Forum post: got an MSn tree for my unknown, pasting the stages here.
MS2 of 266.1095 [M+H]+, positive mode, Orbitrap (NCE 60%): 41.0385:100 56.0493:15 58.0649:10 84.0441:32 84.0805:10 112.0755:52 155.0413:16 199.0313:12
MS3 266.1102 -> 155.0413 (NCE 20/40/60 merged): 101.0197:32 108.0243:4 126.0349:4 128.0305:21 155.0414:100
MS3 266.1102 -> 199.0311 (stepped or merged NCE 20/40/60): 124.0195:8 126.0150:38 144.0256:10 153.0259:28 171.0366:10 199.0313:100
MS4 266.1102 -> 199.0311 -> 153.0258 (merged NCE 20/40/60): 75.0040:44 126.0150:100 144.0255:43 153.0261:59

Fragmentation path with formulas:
C13H14F2N3O+ -(C6H9NO)-> C7H5F2N2+
C13H14F2N3O+ -(C2H10FN)-> C11H4FN2O+
Q: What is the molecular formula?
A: C13H13F2N3O
Q: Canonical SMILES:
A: O=C(CCn1cnc2cc(F)c(F)cc21)NC1CC1
